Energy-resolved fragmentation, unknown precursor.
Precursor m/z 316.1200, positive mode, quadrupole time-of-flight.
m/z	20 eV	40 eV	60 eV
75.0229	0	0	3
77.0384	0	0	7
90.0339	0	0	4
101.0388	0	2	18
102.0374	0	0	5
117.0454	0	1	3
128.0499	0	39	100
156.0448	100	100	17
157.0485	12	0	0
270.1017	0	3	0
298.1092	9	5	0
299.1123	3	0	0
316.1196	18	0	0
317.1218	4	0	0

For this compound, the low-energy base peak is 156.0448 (C10H6NO+) and the high-energy base peak is 128.0499 (C9H6N+).
1. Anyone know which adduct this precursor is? [M+H]+
2. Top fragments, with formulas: 156.0448 C10H6NO+; 128.0499 C9H6N+
3. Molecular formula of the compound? C18H13N5O
4. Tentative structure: O=C(Nc1cccc(-c2nnc[nH]2)c1)c1cccc2cccnc12
